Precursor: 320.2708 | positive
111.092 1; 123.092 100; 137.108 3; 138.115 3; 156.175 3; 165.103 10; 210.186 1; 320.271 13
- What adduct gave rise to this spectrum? [M+H]+
- Possible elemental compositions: C16H34FN3O2 (+0.1 ppm), C18H38ClNO (-2.1 ppm), C19H33N3O (+3.6 ppm), C16H37N3OS (-6.9 ppm); 6 CHNOPSFCl formulas within 10 ppm
- Give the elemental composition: C19H33N3O
- Which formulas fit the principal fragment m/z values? 165.103 C9H13N2O+; 138.115 C8H14N2+; 123.092 C7H11N2+
- Connectivity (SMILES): c1(C)c(CCC(=O)N2CCCCCC2C(C)(C)C)c(C)nn1C
- State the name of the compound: 1-(2-tert-butylazepan-1-yl)-3-(1,3,5-trimethyl-1H-pyrazol-4-yl)propan-1-one
- Instrument: Bruker timsTOF Pro 2
- Collision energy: 40 eV
